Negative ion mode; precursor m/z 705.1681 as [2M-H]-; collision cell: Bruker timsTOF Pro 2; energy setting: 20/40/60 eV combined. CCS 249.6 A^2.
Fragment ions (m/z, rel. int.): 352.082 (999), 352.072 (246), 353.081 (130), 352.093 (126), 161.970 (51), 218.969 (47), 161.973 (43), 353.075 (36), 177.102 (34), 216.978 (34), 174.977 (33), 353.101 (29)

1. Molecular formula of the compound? C15H19N3O3S2
2. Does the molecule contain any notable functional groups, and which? sulfonamide, urea, benzene ring, thiophene
3. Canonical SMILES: Cc1ccc(CN(C)C(=O)NCc2ccc(S(N)(=O)=O)s2)cc1
